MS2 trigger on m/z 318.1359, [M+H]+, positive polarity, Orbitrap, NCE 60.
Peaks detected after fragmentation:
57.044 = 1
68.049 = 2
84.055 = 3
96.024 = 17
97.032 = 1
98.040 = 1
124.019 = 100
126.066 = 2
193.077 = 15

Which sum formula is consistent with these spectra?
C15H16FN5O2
Annotated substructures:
amide, pyridine, pyrrolidine, pyrazole, aryl fluoride
Can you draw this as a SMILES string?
N1(C(=O)c2ccncc2F)CCC(n2cc(NC(C)=O)cn2)C1
